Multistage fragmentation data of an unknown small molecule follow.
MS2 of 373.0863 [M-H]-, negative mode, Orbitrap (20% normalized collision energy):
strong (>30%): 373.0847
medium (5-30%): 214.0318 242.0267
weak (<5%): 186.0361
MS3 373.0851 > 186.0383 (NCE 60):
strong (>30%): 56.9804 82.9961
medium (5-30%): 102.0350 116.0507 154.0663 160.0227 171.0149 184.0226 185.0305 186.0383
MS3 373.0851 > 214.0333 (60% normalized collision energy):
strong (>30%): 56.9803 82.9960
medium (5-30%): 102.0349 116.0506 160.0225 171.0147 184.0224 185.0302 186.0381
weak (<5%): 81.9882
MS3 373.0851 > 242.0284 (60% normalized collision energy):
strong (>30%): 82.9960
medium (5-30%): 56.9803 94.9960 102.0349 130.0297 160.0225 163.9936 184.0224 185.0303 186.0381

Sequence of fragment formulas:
C18H17N2O5S- -(C6H9NO4)-> C12H8NOS-
C18H17N2O5S- -(C5H9NO3)-> C13H8NO2S-
Question: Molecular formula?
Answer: C18H18N2O5S
Question: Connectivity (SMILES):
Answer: C(=O)(C1=C(O)C(=O)N(CCOCCO)C1c1ccccn1)c1cccs1
